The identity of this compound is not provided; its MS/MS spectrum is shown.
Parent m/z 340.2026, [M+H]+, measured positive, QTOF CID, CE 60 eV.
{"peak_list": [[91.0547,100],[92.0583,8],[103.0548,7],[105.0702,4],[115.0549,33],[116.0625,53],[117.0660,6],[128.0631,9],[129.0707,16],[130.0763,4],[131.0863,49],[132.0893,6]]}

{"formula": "C20H25N3O2", "smiles": "Cc1c(C2CN(Cc3ccc(C4CC4)cc3)CC2C(=O)O)cnn1C"}
